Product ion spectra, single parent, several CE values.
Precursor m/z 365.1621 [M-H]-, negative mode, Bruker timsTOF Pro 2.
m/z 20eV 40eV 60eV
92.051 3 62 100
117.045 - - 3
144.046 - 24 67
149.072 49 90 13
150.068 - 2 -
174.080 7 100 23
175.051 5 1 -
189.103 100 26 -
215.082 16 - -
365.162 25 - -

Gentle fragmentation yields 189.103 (C11H13N2O-) as the main ion, while stronger fragmentation makes 92.051 (C6H6N-) the main ion.
fragments	215.082 C12H11N2O2-; 189.103 C11H13N2O-; 174.080 C10H10N2O-; 149.072 C8H9N2O-; 144.046 C9H6NO-; 92.051 C6H6N-
formula	C20H22N4O3
smiles	CNC(=O)c1ccc(NC(=O)NCCc2c[nH]c3ccc(OC)cc23)cc1
name	4-({[2-(5-methoxy-1H-indol-3-yl)ethyl]carbamoyl}amino)-N-methylbenzamide
